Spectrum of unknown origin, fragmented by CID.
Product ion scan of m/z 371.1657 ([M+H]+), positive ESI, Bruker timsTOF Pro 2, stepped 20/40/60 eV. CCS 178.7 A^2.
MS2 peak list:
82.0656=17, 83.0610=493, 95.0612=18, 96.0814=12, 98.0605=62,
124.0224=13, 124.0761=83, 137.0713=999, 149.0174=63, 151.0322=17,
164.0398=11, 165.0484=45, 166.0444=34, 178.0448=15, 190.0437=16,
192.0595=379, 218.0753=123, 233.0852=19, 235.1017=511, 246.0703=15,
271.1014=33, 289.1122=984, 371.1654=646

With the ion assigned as [M+H]+, the free molecule has mass 371.1657 - 1.0073 = 370.1584.
Mass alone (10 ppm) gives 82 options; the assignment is C18H22N6OS, error +2.3 ppm, RDBE 11.
Fragments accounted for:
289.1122 C14H17N4OS+, loss of C4H6N2
235.1017 C11H15N4S+, loss of C7H8N2O
192.0595 C9H10N3S+, loss of C9H13N3O
137.0713 C7H9N2O+, loss of C11H14N4S
83.0610 C4H7N2+, loss of C14H16N4OS
Formula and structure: C18H22N6OS; Cc1cnn(CCC(=O)N2CCN(c3ncnc4sc(C)cc34)CC2)c1
